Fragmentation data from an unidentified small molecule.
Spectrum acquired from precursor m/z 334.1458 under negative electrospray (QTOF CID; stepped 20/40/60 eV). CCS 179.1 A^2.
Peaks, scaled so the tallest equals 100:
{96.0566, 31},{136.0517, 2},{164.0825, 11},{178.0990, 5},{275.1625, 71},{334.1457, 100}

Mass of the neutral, [M-H]- basis: 334.1458 + 1.0073 = 335.1531 Da
Mass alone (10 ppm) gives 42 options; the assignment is C14H21N7OS, error +0.7 ppm, RDBE 8.
My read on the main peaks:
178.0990 C9H12N3O-, loss of C5H8N4S
164.0825 C8H10N3O-, loss of C6H10N4S
96.0566 C4H6N3-, loss of C10H14N4OS
Annotated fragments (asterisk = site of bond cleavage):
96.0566 *n1nc(C)nc1C
Compound: Cc1nc(C)n(CC2CCCCN2CC(=O)Nc2nncs2)n1; Formula: C14H21N7OS
